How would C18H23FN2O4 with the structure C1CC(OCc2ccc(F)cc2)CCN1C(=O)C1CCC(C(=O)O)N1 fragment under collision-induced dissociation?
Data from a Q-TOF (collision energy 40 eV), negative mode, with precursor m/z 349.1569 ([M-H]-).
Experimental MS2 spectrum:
# m/z;Intensity;assignment
349.1575;1.00;C18H22FN2O4-
95.0302;0.93;C6H4F-
112.0406;0.93;C5H6NO2-
125.0411;0.77;C7H6FO-
321.1247;0.21;C16H18FN2O4-
96.0460;0.21;C5H6NO-
250.1263;0.18;C14H17FNO2-
123.0255;0.17;C7H4FO-
277.1352;0.16;
112.0038;0.15;C4H2NO3-
275.1196;0.11;C15H16FN2O2-
223.1090;0.09;C11H15N2O3-
154.0868;0.08;C8H12NO2-
188.1090;0.07;
177.1020;0.05;C10H13N2O-
112.0771;0.05;C6H10NO-
126.0923;0.04;C7H12NO-
303.1512;0.04;C17H20FN2O2-
71.0142;0.04;C3H3O2-
94.0297;0.03;C5H4NO-
